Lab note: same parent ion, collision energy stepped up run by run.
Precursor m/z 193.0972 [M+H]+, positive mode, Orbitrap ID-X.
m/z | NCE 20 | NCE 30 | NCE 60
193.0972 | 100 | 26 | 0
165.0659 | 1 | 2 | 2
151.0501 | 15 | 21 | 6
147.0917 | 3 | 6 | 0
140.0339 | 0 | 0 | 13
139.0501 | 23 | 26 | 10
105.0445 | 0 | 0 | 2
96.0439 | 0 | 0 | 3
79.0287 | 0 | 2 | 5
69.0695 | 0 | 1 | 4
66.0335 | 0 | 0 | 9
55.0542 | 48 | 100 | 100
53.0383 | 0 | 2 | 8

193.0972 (C10H13N2O2+) is most intense at low collision energy but is overtaken by 55.0542 (C4H7+) at high collision energy.
Note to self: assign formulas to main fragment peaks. 151.0501 C7H7N2O2+, 139.0501 C6H7N2O2+, 55.0542 C4H7+. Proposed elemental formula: C10H12N2O2. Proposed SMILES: O=C(O)c1ccnc(NC2CCC2)c1. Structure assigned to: 2-(Cyclobutylamino)isonicotinic acid.
